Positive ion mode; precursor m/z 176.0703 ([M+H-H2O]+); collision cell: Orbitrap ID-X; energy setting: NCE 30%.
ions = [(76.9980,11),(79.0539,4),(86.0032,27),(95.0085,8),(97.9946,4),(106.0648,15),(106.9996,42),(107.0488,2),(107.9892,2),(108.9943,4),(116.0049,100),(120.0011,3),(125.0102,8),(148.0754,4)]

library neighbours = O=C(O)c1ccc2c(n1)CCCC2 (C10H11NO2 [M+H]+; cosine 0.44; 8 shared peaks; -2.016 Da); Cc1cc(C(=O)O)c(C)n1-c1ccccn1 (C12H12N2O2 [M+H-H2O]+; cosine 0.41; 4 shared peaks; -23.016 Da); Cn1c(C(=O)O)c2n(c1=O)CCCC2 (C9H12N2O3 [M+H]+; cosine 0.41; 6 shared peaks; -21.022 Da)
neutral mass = 193.0739
formula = C10H11NO3
smiles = CC(=O)Nc1ccc(C)c(C(=O)O)c1
name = 5-acetamido-2-methylbenzoic acid
